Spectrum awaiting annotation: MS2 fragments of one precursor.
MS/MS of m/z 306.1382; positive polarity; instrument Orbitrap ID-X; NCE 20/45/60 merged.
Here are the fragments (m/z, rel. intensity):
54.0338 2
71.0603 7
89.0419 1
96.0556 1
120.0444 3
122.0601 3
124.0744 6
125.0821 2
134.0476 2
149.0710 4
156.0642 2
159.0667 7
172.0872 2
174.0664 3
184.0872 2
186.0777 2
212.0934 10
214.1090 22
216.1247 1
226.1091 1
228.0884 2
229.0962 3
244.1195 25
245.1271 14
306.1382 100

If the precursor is [M+H]+, then M = 306.1382 - 1.0073 = 305.1309 Da.
5 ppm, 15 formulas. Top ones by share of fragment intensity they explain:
C14H19N5OS -0.4 ppm, 99%
C11H17F2N5O3 +3.2 ppm, 25%
C9H19F4N5S +3.9 ppm, 38%
C11H20FN5O2S -4.1 ppm, 26%
C9H14F3N9 -4.9 ppm, 45%
m/z 244.1195 fits C14H19N5OS (as C12H14N5O+) and rules out C9H14F3N9.
The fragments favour C14H19N5OS (-0.4 ppm; RDBE 8).
Given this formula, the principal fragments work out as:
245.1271 C12H15N5O+, loss of C2H5S
244.1195 C12H14N5O+, loss of C2H6S
214.1090 C11H12N5+, loss of C3H8OS
212.0934 C11H10N5+, loss of C3H10OS
124.0744 C5H8N4+, loss of C9H12NOS
Likely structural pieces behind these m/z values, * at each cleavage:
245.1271 *C(C)c1nc(N)nc(Nc2ccccc2OC)n1
244.1195 *C(C)c1nc(N)nc(Nc2ccccc2OC)n1
214.1090 *c1ccccc1Nc1nc(N)nc(C(*)C)n1
212.0934 *c1ccccc1Nc1nc(N)nc(C(*)C)n1
Candidate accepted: CCSC(C)c1nc(N)nc(Nc2ccccc2OC)n1, C14H19N5OS.
